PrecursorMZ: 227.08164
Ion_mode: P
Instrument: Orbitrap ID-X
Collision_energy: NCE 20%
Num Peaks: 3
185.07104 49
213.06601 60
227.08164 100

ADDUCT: [M+H]+
NEUTRAL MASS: 226.0742
CANDIDATE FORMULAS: C13H10N2O2 (+0.6 ppm), C6H10N8S (-2.4 ppm), C10H14ClF3 (+3.3 ppm); 8 CHNOPSFCl formulas within 5 ppm
FORMULA: C13H10N2O2
FRAGMENTS: 213.06601 C12H9N2O2+; 185.07104 C11H9N2O+
CLASS: Harmala alkaloids
NP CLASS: Alkaloids; Tryptophan alkaloids
SMILES: COC(=O)c1nccc2c1[nH]c1ccccc12
NAME: Methyl 9H-pyrido(3,4-b)indole-1-carboxylate
